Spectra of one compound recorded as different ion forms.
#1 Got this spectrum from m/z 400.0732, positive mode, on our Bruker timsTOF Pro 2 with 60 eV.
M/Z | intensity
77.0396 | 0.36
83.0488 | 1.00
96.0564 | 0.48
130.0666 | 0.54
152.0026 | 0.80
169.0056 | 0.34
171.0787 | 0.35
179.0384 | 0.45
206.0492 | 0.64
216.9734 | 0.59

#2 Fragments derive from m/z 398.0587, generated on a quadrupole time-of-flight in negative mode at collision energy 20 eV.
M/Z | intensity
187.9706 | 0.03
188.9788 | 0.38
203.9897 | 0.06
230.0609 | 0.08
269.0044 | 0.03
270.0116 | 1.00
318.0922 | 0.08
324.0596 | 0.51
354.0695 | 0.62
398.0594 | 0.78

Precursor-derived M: 399.0659 from 400.0732 as [M+H]+; 399.0660 from 398.0587 as [M-H]-.
FORMULA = C16H18ClN3O5S
FRAGMENTS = from the [M-H]- precursor, 354.0695 C15H17ClN3O3S-; 324.0596 C14H15ClN3O2S-; 318.0922 C15H16N3O3S-; 270.0116 C10H9ClN3O2S-; 188.9788 C7H6ClO2S-
NAME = 3-chloro-2-methyl-5-{[1-(oxan-4-yl)-1H-pyrazol-3-yl]sulfamoyl}benzoic acid
SMILES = Cc1c(Cl)cc(S(=O)(=O)Nc2ccn(C3CCOCC3)n2)cc1C(=O)O
